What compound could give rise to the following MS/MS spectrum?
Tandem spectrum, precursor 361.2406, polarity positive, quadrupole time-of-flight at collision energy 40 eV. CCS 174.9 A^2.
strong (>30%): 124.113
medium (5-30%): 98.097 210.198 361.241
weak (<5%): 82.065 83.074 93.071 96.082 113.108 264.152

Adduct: [M+H]+
Formula: C20H29FN4O
Smiles: CN1C2CCC1CC(N1CCN(C(=O)NCc3cccc(F)c3)CC1)C2
